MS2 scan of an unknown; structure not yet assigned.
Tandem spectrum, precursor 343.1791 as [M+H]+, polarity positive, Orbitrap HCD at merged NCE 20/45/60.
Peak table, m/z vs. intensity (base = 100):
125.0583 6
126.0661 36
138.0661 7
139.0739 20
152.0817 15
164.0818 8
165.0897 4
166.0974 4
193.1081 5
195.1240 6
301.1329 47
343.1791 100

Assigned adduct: [M+H]+. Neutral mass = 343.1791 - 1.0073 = 342.1718 Da.
The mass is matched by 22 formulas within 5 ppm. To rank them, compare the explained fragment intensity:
C15H26N4O3S -2.2 ppm, 100%
C13H20F2N8O -2.9 ppm, 100%
C15H24ClFN6 -4.9 ppm, 77%
C15H26N4O3S and C13H20F2N8O tie on the fragments. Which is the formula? C15H26N4O3S (-2.2 ppm, RDBE 5).
Fragment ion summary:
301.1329 C12H21N4O3S+, loss of propene (C3H6)
164.0818 C8H10N3O+, loss of C7H17NO2S
152.0817 C7H10N3O+, loss of C8H17NO2S
139.0739 C6H9N3O+, loss of C9H18NO2S
138.0661 C6H8N3O+, loss of C9H19NO2S
So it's C(C)CS(=O)(=O)N1CCN(c2cc(OCCC)nc(C)n2)CC1, which fits C15H26N4O3S.
